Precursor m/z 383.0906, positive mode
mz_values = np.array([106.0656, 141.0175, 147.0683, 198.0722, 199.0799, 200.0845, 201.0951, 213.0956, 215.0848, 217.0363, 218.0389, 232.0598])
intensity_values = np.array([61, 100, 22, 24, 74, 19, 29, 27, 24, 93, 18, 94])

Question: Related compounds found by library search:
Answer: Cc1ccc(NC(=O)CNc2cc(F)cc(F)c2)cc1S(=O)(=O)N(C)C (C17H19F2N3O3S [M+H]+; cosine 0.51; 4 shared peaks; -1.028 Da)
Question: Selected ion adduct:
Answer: [M+H]+
Question: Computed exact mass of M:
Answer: 382.0821
Question: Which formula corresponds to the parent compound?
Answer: C17H19FN2O3S2
Question: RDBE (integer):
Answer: 9
Question: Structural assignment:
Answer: Cc1ccc(NC(=O)CSc2ccccc2F)cc1S(=O)(=O)N(C)C
Question: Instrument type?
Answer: Bruker timsTOF Pro 2
Question: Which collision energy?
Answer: 40 eV
Question: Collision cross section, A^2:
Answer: 184.1
